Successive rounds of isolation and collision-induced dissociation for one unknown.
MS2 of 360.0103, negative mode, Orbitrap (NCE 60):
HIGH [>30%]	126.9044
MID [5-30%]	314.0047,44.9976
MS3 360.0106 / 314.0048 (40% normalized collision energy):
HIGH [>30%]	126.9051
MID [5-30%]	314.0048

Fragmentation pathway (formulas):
C13H15INO3-, minus CH2O2 gives C12H13INO-
1. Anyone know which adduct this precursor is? [M+HCOO]-
2. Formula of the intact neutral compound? C12H14INO
3. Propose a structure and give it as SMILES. O=C(Nc1ccc(I)cc1)C1CCCC1
4. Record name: N-(4-iodophenyl)cyclopentanecarboxamide
